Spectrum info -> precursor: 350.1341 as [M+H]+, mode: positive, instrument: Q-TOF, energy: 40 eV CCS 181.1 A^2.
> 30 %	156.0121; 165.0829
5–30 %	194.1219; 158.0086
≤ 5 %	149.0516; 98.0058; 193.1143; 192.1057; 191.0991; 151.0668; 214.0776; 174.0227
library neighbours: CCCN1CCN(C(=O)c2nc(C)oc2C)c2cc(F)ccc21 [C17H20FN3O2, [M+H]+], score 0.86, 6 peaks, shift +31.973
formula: C17H20FN3O2S
fragments: 193.1143 C11H14FN2+; 165.0829 C9H10FN2+; 156.0121 C6H6NO2S+; 149.0516 C8H6FN2+; 98.0058 C4H4NS+
groups: amide; methoxy; aniline nitrogen; benzene ring; thiazole; aryl fluoride
smiles: c12ccc(F)cc1N(C(=O)c1csc(COC)n1)CCN2CCC
